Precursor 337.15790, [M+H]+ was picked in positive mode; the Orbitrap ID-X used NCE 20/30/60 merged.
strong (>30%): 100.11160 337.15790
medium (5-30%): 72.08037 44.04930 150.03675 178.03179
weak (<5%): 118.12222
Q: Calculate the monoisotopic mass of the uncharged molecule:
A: 336.1508
Q: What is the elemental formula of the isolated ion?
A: C17H25N2O3S+
Q: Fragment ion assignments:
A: 178.03179 C9H8NOS+; 150.03675 C8H8NS+; 100.11160 C6H14N+; 72.08037 C4H10N+; 44.04930 C2H6N+
Q: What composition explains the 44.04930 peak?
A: C2H6N+
Q: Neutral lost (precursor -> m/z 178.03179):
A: C8H17NO2
Q: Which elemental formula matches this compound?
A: C17H24N2O3S
Q: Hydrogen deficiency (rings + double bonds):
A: 7
Q: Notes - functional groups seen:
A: ester, lactam, tertiary amine, thioether, benzene ring
Q: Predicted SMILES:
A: CCN(CC)CCOC(=O)CC1(C)Sc2ccccc2NC1=O
